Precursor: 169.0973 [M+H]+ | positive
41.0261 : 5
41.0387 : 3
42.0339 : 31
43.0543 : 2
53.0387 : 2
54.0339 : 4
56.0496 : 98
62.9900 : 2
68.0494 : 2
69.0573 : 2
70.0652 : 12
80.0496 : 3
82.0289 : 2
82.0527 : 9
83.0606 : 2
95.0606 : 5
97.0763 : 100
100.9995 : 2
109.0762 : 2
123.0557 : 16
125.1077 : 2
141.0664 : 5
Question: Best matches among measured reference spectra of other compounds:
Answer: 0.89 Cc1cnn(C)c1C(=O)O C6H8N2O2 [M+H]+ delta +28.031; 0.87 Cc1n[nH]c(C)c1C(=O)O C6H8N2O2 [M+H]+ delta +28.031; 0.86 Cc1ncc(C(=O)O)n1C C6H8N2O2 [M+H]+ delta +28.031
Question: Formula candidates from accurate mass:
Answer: C8H12N2O2 (+0.9 ppm)
Question: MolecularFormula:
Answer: C8H12N2O2
Question: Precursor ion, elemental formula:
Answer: C8H13N2O2+
Question: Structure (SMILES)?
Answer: CCn1nc(C)c(C(=O)O)c1C
Question: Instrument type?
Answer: Orbitrap ID-X
Question: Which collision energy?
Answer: NCE 60
